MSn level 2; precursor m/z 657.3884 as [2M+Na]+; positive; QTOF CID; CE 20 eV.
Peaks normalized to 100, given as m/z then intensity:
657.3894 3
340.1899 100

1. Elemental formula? C19H27NO3
